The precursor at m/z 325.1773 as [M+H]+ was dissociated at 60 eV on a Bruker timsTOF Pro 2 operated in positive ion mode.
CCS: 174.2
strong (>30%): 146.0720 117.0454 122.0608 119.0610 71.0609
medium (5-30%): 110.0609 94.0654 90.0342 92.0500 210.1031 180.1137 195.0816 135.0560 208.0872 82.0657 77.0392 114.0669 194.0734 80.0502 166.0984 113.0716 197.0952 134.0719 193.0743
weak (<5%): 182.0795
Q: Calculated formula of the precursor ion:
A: C17H21N6O+
Q: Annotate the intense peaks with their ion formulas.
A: 146.0720 C8H8N3+, 119.0610 C7H7N2+, 117.0454 C7H5N2+
Q: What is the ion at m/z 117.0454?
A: C7H5N2+
Q: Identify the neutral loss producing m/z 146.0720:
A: C9H13N3O
Q: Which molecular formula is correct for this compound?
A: C17H20N6O
Q: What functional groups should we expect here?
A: phenol; aniline nitrogen; nitrile; pyridine; pyrrolidine; pyrimidine
Q: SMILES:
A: Cc1ccnc(N2CCC(c3cc(O)nc(N(C)C)n3)C2)c1C#N
